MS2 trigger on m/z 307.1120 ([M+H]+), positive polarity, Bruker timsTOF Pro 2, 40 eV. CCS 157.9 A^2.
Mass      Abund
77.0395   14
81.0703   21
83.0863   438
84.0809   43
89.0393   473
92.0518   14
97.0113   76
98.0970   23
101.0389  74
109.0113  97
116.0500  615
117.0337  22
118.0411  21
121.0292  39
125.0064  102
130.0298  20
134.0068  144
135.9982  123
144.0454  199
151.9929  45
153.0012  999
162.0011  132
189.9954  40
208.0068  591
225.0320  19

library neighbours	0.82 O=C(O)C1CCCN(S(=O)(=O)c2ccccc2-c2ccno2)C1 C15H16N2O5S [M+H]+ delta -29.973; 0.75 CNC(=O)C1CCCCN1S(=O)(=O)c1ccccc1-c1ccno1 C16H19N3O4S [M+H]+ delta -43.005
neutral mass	306.1038
candidate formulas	C13H23O4PS (-2.4 ppm), C15H18N2O3S (+3.0 ppm), C12H14N6O4 (-9.6 ppm); 53 CHNOPSFCl formulas within 10 ppm
formula	C15H18N2O3S
fragments	208.0068 C9H6NO3S+; 162.0011 C8H4NOS+; 153.0012 C7H5O2S+; 144.0454 C9H6NO+; 134.0068 C7H4NS+; 125.0064 C6H5OS+; 116.0500 C8H6N+; 83.0863 C6H11+
smiles	CC1(C)CCCN1S(=O)(=O)c1ccccc1-c1ccno1
